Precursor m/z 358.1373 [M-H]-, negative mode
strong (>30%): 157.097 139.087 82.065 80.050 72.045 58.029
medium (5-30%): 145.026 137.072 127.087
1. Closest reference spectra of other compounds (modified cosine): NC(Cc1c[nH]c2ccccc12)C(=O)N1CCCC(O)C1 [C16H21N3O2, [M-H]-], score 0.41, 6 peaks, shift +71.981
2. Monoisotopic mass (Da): 359.1457
3. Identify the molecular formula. C16H20F3N3O3
4. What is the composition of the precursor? C16H19F3N3O3-
5. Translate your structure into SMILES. CNC(=O)CC1CN(C(=O)NCc2cccc(C(F)(F)F)c2)CC1O
6. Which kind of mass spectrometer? Orbitrap ID-X
7. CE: 60% (normalized)
